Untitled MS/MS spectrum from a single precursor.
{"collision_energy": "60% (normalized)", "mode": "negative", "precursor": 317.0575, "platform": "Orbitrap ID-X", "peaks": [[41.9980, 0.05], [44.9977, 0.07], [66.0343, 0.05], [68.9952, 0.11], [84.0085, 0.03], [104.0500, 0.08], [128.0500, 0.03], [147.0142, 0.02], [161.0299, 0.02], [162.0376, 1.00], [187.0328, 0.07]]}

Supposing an [M-H]- ion, M works out to 317.0575 + 1.0073 = 318.0648 Da.
Of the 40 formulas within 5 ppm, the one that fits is C13H13F3N2O2S (-0.7 ppm, RDBE 7).
Candidate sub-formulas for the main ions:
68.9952 CF3-, loss of C12H12N2O2S
66.0343 C4H4N-, loss of C9H8F3NO2S
41.9980 CNO-, loss of C12H12F3NOS; cyanate
We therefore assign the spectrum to Cc1ccc(-c2c[nH]cc2C(=O)NCC(O)C(F)(F)F)s1, a compound of formula C13H13F3N2O2S.
